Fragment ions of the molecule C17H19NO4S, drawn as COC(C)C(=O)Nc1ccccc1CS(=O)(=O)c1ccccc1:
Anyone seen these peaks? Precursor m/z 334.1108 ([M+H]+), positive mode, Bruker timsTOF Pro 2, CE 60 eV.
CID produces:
65.0389 (3) 77.0389 (8) 79.0545 (8) 91.0548 (70) 104.0503 (3) 105.0706 (6) 106.0659 (100) 115.0549 (22) 116.0521 (9) 117.0581 (40) 130.0659 (5) 131.0736 (4) 132.0452 (13) 132.0815 (33) 140.0499 (4) 142.0659 (11)
